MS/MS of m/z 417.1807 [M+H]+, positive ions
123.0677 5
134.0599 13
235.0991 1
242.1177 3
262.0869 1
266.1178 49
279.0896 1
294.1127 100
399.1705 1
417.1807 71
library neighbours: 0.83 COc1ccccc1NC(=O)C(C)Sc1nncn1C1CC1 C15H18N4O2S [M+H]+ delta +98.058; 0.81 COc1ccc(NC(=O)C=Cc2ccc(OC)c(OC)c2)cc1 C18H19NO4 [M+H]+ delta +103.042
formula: C25H24N2O4
smiles: c1cc(OC)ccc1N1C(=O)C(Nc2ccc(OC)cc2)=CC1c1cccc(OC)c1
instrument: Orbitrap ID-X
collision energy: NCE 20
